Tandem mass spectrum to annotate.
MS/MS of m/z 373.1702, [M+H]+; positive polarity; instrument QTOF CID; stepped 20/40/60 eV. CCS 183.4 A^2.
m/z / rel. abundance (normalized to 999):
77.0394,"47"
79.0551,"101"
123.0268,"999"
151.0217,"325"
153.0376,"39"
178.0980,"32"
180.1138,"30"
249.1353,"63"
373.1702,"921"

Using [M+H]+, the arithmetic 373.1702 - 1.0073 gives 372.1629 Da for M.
Within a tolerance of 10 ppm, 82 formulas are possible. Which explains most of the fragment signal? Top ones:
C12H24N10S2 +0.6 ppm, 100%
C17H18F2N8 +1.8 ppm, 100%
C19H24N4O2S +2.5 ppm, 100%
C11H20N10O5 +3.0 ppm, 100%
C19H24N4O2S and C12H24N10S2 explain the fragments about equally well. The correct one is C19H24N4O2S (+2.5 ppm, RDBE 10).
MS2 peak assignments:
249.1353 C12H17N4O2+, loss of C7H8S
178.0980 C9H12N3O+, loss of C10H13NOS
153.0376 C8H9OS+, loss of C11H16N4O
151.0217 C8H7OS+, loss of C11H18N4O
123.0268 C7H7S+, loss of C12H18N4O2
Substructures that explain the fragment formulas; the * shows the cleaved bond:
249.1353 *C(=O)N1CCCN(c2nccc(OCC)n2)CC1
153.0376 *C(=O)c1sccc1C1CC1
151.0217 *C(=O)c1sccc1C1CC1
123.0268 *c1sccc1C1CC1
Conclusion: 1-(3-cyclopropylthiophene-2-carbonyl)-4-(4-ethoxypyrimidin-2-yl)-1,4-diazepane, C19H24N4O2S, CCOc1ccnc(N2CCCN(C(=O)c3sccc3C3CC3)CC2)n1.
Caveat: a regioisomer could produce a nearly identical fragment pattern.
